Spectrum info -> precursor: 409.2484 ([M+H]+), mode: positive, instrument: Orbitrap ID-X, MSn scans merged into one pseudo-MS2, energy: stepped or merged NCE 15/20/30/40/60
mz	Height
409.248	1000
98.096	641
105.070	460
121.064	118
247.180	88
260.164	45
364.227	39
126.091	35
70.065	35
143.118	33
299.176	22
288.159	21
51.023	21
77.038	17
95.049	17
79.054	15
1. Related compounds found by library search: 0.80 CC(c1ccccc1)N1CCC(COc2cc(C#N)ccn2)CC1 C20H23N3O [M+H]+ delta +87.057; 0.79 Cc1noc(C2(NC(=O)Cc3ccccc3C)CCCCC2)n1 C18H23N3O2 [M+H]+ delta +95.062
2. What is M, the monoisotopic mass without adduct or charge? 408.2413
3. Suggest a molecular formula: C25H32N2O3
4. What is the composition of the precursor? C25H33N2O3+
5. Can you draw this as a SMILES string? COc1ccc(CCC(=O)N2CCCC(C)(C(=O)NCc3ccccc3C)C2)cc1
6. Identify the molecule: 1-[3-(4-METHOXYPHENYL)PROPANOYL]-3-METHYL-N-[(2-METHYLPHENYL)METHYL]PIPERIDINE-3-CARBOXAMIDE
